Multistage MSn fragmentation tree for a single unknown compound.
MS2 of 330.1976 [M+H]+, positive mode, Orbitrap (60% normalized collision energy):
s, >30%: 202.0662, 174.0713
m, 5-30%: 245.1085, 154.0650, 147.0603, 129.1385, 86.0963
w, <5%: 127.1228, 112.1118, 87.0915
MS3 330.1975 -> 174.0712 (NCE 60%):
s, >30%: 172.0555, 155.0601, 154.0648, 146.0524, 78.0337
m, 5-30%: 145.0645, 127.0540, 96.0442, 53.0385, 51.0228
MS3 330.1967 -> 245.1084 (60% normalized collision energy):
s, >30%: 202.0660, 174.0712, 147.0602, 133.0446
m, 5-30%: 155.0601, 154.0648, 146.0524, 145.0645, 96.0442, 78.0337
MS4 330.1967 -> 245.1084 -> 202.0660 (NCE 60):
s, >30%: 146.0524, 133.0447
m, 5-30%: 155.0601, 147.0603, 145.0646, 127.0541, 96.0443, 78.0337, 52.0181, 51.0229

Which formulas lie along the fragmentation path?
C19H25FN3O+ -(C8H16N2O)-> C11H9FN+
C19H25FN3O+ -(C5H11N)-> C14H14FN2O+ -(C2H5N)-> C12H9FNO+
1. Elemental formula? C19H24FN3O
2. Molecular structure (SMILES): CCCN1CCN(C(=O)Cc2cccn2-c2ccc(F)cc2)CC1
3. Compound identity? 2-[1-(4-FLUOROPHENYL)-1H-PYRROL-2-YL]-1-(4-PROPYLPIPERAZIN-1-YL)ETHAN-1-ONE
